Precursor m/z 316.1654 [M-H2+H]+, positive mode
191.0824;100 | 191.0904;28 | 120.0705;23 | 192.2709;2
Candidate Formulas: C17H23N3O3 (-0.5 ppm), C14H27ClF3NO (+1.4 ppm), C15H20FN7 (-8.3 ppm); 23 CHNOPSFCl formulas within 10 ppm
Formula: C17H23N3O3
Precursor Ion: C17H22N3O3+
Fragments: 191.0824 C10H11N2O2+
Smiles: Cc1ccc(CN(C)C(=O)C2CCCOC2c2nccn2C)o1
Instrument: Bruker timsTOF Pro 2
Collision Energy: 20 eV
Ccs: 170.8
